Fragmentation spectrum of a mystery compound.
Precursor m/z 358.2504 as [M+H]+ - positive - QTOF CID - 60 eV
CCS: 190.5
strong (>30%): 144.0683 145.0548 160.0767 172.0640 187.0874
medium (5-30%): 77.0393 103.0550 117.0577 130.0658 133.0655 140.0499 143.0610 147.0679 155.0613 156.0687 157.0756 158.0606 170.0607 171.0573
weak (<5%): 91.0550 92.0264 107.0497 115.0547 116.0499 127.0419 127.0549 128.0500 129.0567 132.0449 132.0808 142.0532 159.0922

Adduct [M+H]+ -> M = 358.2504 - 1.0073 = 357.2431 Da
Only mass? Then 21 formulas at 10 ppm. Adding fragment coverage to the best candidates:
C14H31N9S +2.3 ppm, 21%
C12H33FN7O2P +3.9 ppm, 51%
C21H31N3O2 +4.2 ppm, 86%
C16H32ClN7 +6.6 ppm, 52%
C14H28FN9O +8.5 ppm, 35%
Preferred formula C21H31N3O2 -- +4.2 ppm, RDBE 8, strongest fragment support.
Candidate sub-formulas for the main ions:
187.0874 C11H11N2O+, loss of C10H21NO
172.0640 C10H8N2O+, loss of C11H24NO
171.0573 C10H7N2O+, loss of C11H25NO
170.0607 C11H8NO+, loss of C10H24N2O
155.0613 C10H7N2+, loss of C11H25NO2
144.0683 C9H8N2+, loss of C12H24NO2
117.0577 C8H7N+, loss of C13H25N2O2
Matched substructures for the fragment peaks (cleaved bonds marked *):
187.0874 *Cc1cn(*)nc1-c1cccc(OC)c1
172.0640 *c1cn(*)nc1-c1cccc(OC)c1
171.0573 *c1cn(*)nc1-c1cccc(OC)c1
ID: COc1cccc(-c2nn(C(C)(C)C)cc2CN2CC(C)C(CO)C2)c1  FORMULA: C21H31N3O2
